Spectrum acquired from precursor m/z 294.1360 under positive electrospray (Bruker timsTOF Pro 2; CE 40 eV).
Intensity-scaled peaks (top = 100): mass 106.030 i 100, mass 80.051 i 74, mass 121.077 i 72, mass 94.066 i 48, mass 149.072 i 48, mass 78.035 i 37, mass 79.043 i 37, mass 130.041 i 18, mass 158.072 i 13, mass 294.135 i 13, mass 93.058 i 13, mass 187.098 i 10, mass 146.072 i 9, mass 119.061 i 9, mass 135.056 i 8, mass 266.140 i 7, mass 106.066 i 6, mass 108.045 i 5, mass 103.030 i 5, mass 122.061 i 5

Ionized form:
[M+H]+
Neutral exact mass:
293.1277
Looking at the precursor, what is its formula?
C16H16N5O+
Which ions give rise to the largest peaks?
121.077 C7H9N2+, 106.030 C6H4NO+, 80.051 C5H6N+
m/z 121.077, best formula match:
C7H9N2+
Precursor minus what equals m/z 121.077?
C9H7N3O
Elemental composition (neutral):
C16H15N5O
Total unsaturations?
12
Please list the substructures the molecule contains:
amide, aniline nitrogen, nitrile, pyridine, piperazine
Give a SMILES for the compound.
N#Cc1ccc(N2CCN(C(=O)c3ccncc3)CC2)cn1
